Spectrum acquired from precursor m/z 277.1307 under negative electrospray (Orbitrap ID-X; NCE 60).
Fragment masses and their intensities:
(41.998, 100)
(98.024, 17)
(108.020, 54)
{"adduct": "[M-H]-", "formula": "C13H18N4O3", "smiles": "O=C1CC(C(=O)Nc2cnn(CC3CCCO3)c2)CN1"}
